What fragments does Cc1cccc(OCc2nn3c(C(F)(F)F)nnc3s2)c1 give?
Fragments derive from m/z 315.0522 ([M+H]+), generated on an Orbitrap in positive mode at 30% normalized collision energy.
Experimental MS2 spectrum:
mz = [208.0025,146.0597,121.0644,108.0565,315.0527,180.9914,93.0695,45.0332,199.0021,109.0644,91.0537,147.0673]
intensity = [100,94,52,38,30,23,14,13,12,9,9,7]
ann = ["","","C8H9O+","","C12H10F3N4OS+","","C7H9+","","","C7H9O+","C7H7+",""]
